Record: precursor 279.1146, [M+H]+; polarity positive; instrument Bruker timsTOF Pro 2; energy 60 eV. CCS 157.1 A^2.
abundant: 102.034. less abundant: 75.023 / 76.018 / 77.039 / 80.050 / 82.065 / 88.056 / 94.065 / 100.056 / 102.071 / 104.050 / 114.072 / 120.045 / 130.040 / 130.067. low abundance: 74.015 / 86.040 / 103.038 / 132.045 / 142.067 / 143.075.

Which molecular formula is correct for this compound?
C14H15FN2O3
Compound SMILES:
N#Cc1ccccc1OCC(=O)N1CC(F)CC1CO
